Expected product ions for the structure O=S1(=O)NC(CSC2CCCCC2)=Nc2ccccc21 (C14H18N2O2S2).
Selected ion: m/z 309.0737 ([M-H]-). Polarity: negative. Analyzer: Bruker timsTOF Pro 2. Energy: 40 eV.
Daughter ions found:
| m/z | rel. int. | ion |
|---|---|---|
| 107.0374 | 47 |  |
| 116.0373 | 139 | C7H4N2- |
| 117.0454 | 76 | C7H5N2- |
| 122.0066 | 21 | C6H4NS- |
| 130.0532 | 140 | C8H6N2- |
| 131.0609 | 67 | C8H7N2- |
| 132.0330 | 163 |  |
| 155.0046 | 50 | C6H5NO2S- |
| 161.0176 | 135 | C8H5N2S- |
| 162.0249 | 52 | C8H6N2S- |
| 179.9997 | 40 | C7H4N2O2S- |
| 181.0078 | 243 | C7H5N2O2S- |
| 194.0155 | 960 | C8H6N2O2S- |
| 195.0232 | 999 | C8H7N2O2S- |
| 224.9798 | 33 | C8H5N2O2S2- |
| 225.9875 | 849 | C8H6N2O2S2- |
| 309.0726 | 258 | C14H17N2O2S2- |
Ion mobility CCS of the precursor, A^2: 169.6
